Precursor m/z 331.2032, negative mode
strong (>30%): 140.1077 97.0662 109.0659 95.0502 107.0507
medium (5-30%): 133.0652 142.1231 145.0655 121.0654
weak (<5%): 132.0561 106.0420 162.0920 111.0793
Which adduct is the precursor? [M-H]-. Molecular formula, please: C19H28N2O3. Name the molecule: 3-[(2-hydroxycyclohexyl)methyl]-3-methyl-1-(8-methyl-3,4-dihydro-2H-1-benzopyran-3-yl)urea. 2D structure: Cc1cccc2c1OCC(NC(=O)N(C)CC1CCCCC1O)C2. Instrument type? Bruker timsTOF Pro 2. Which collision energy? 60 eV. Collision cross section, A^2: 188.4.
